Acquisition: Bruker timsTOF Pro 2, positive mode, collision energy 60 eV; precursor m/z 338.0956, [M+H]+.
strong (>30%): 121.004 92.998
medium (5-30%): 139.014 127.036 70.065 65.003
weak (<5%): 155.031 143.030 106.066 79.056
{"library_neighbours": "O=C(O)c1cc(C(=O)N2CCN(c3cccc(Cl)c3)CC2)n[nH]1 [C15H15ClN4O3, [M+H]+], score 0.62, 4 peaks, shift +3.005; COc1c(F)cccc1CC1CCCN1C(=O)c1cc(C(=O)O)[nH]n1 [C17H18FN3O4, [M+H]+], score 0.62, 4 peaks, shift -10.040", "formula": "C15H13F2N3O4", "fragments": "127.036 C7H5F2+, 121.004 C5HN2O2+, 70.065 C4H8N+", "smiles": "O=C(O)c1cc(C(=O)N2CCC(Oc3cc(F)cc(F)c3)C2)n[nH]1"}
